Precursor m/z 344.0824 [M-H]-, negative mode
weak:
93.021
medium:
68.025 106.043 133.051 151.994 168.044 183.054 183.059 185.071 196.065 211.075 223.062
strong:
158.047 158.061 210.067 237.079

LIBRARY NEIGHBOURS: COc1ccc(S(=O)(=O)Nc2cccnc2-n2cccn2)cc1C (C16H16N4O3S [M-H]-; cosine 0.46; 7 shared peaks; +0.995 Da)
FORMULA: C15H15N5O3S
FRAGMENTS: 158.047 C7H4N5-; 68.025 C2H2N3-
SMILES: COc1ccc(S(=O)(=O)Nc2cccnc2-n2cncn2)c(C)c1
INSTRUMENT: Bruker timsTOF Pro 2
COLLISION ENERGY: 60 eV
CCS: 176.2
